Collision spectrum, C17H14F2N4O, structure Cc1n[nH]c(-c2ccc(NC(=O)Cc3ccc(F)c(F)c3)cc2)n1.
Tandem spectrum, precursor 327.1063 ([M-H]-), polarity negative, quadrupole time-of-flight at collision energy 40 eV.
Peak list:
msms <- data.frame(mz = c(107.030, 127.037, 129.046, 153.016, 156.033, 172.076, 199.063, 327.106),
  y = c(111, 566, 48, 36, 52, 386, 999, 42))
